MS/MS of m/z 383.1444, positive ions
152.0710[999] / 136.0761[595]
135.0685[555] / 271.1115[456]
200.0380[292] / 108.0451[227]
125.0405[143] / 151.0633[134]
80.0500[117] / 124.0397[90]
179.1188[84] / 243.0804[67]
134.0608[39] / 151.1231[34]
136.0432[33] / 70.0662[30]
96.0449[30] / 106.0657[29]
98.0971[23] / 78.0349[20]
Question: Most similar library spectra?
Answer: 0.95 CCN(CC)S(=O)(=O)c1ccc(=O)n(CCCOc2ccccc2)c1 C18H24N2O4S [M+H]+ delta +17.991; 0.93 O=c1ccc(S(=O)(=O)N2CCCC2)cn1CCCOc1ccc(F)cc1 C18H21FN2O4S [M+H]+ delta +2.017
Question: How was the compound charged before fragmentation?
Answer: [M+H]+
Question: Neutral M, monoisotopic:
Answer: 382.1363
Question: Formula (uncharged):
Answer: C18H23FN2O4S
Question: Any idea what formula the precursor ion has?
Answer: C18H24FN2O4S+
Question: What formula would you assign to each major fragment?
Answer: 271.1115 C12H19N2O3S+, 152.0710 C8H10NO2+, 136.0761 C8H10NO+
Question: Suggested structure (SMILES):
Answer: CCN(CC)S(=O)(=O)c1ccc(=O)n(CCCOc2ccc(F)cc2)c1
Question: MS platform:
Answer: Bruker timsTOF Pro 2
Question: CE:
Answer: 40 eV
Question: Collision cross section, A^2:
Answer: 192.6
